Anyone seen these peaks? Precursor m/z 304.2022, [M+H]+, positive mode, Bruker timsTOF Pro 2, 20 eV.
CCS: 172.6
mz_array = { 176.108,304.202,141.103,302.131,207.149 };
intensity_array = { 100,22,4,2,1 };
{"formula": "C17H25N3O2", "fragments": "176.108 C11H14NO+; 141.103 C7H13N2O+", "smiles": "CN(Cc1ccccc1N1CCOCC1)C(=O)NCC1CC1", "name": "3-(cyclopropylmethyl)-1-methyl-1-{[2-(morpholin-4-yl)phenyl]methyl}urea"}
